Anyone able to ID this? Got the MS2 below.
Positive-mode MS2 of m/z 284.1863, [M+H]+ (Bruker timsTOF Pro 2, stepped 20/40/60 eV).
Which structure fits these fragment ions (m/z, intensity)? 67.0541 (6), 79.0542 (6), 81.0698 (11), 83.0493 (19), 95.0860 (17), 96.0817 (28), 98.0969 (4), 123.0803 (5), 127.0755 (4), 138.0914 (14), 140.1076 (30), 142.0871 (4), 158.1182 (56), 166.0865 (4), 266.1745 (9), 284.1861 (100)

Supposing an [M+H]+ ion, M works out to 284.1863 - 1.0073 = 283.1790 Da.
Filtering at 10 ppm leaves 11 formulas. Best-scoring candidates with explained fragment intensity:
C8H25N7O2S -0.1 ppm, 36%
C15H25NO4 +2.3 ppm, 100%
C16H21N5 -2.4 ppm, 41%
C13H22FN5O -6.4 ppm, 68%
C15H26ClN3 -8.8 ppm, 35%
For C15H25NO4, m/z 142.0871 corresponds to C7H12NO2+; C13H22FN5O offers no such fragment.
Scoring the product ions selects C15H25NO4 (mass error +2.3 ppm, RDBE 4).
Annotated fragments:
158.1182 C8H16NO2+, loss of C7H10O2
140.1076 C8H14NO+, loss of C7H12O3
96.0817 C6H10N+, loss of C9H16O4
95.0860 C7H11+, loss of C8H15NO4
83.0493 C5H7O+, loss of C10H19NO3
Pieces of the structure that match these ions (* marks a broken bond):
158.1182 *N1CCCC(CC(=O)O)CC1
96.0817 *C1CCCN(*)CC1
83.0493 *C1CCOCC1
Confirmed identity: 2-{1-[2-(oxan-4-yl)acetyl]azepan-4-yl}acetic acid, C15H25NO4, O=C(O)CC1CCCN(C(=O)CC2CCOCC2)CC1
